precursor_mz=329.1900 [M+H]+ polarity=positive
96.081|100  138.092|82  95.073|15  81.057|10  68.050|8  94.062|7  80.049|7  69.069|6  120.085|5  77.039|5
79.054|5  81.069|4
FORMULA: C16H28N2O3S
FRAGMENTS: 138.092 C8H12NO+; 120.085 C5H14NS+; 96.081 C6H10N+; 95.073 C6H9N+; 81.057 C5H7N+; 80.049 C5H6N+; 69.069 C5H9+; 68.050 C4H6N+
SMILES: Cc1noc(C)c1CC(C)NS(=O)(=O)CCC1CCCCC1
INSTRUMENT: Bruker timsTOF Pro 2
COLLISION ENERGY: 40 eV
CCS: 182.4
